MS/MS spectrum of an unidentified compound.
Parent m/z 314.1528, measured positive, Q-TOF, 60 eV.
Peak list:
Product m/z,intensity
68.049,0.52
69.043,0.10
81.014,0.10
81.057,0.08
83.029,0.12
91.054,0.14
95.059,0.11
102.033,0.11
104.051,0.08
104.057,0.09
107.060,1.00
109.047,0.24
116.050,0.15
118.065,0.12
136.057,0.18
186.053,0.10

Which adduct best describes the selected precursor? [M+H]+. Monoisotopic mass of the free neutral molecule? 313.1451. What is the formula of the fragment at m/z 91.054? C7H7+. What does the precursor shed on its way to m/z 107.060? C9H10FN5. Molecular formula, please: C15H16FN7. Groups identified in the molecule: tertiary amine; benzene ring; pyrazole; aryl fluoride. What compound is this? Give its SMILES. Cc1ccc(F)c(-n2nnnc2CN2CC(n3cccn3)C2)c1.
